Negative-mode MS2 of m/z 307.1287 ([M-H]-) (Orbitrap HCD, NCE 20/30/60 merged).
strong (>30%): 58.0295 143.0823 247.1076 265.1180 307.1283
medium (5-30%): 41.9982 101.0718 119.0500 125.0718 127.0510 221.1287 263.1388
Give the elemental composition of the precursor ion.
C15H19N2O5-
What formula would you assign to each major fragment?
265.1180 C13H17N2O4-; 247.1076 C13H15N2O3-; 143.0823 C6H11N2O2-; 125.0718 C6H9N2O-; 58.0295 C2H4NO-
m/z 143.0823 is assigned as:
C6H11N2O2-
Which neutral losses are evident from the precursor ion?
C2H2O (ketene) to 265.1180, C2H4O2 (acetic acid) to 247.1076
From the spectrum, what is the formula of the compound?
C15H20N2O5
Superclass/class:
Phenols / 1-hydroxy-2-unsubstituted benzenoids
Top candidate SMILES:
CC(=O)NC(CCC(=O)O)C(=O)NCCc1ccc(O)cc1
